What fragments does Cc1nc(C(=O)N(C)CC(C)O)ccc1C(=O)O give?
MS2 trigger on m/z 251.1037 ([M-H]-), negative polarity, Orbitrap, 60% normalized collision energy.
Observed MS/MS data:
{"ions": [[41.0028,0.09,"C2HO-"],[43.0184,0.10,"C2H3O-"],[50.0032,0.04,"C3N-"],[86.0605,0.16,"C4H8NO-"],[90.0345,0.07,"C6H4N-"],[92.0500,1.00,"C6H6N-"],[106.0655,0.05,"C7H8N-"],[131.0610,0.05,"C8H7N2-"],[133.0765,0.22,"C8H9N2-"],[146.0480,0.04,"C8H6N2O-"],[148.0637,0.04,"C8H8N2O-"],[149.0714,0.10,"C8H9N2O-"],[164.0266,0.04]]}
